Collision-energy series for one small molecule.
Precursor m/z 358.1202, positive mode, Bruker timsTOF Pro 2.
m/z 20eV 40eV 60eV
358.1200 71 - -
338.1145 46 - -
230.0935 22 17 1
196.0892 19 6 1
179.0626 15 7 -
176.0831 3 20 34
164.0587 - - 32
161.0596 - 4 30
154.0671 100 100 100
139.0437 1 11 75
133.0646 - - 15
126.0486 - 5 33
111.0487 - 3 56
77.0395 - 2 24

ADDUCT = [M+H]+
FRAGMENTS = 338.1145 C18H16N3O4+; 196.0892 C9H11FN3O+; 154.0671 C8H9FNO+; 139.0437 C7H6FNO+; 111.0487 C6H6FN+
FORMULA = C18H16FN3O4
SMILES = COc1ccc(F)c(NCc2noc(C3COc4ccccc4O3)n2)c1
